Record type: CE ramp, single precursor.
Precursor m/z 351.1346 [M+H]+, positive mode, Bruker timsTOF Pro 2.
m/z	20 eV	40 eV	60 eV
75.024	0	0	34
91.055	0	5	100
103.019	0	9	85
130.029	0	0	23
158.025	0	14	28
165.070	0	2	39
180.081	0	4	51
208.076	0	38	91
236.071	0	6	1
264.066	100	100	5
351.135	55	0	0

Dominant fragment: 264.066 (C16H10NO3+) at low energy, 91.055 (C7H7+) at high energy.
fragments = 264.066 C16H10NO3+, 208.076 C14H10NO+, 180.081 C13H10N+, 158.025 C9H4NO2+, 130.029 C8H4NO+, 103.019 C7H3O+, 91.055 C7H7+, 75.024 C6H3+
formula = C20H18N2O4
smiles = O=C(c1ccc2c(c1)C(=O)N(Cc1ccccc1)C2=O)N1CCOCC1
name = 2-benzyl-5-(morpholine-4-carbonyl)-2,3-dihydro-1H-isoindole-1,3-dione
